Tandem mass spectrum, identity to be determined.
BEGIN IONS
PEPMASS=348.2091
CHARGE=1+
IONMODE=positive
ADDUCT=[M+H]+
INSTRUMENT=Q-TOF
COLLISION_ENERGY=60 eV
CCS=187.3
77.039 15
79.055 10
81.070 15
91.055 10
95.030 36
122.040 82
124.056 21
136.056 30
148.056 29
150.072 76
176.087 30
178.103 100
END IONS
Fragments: 178.103 C11H13FN+; 176.087 C11H11FN+; 150.072 C9H9FN+; 148.056 C9H7FN+; 136.056 C8H7FN+; 124.056 C7H7FN+; 122.040 C7H5FN+; 95.030 C6H4F+
Diagnostic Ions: 77.039 = phenyl
Formula: C19H26FN3O2
Groups: aniline nitrogen; urea; benzene ring; piperidine; pyrrolidine; aryl fluoride
Smiles: O=C(NC1CCCN(c2cccc(F)c2)C1)N1CCC2(CCOC2)C1
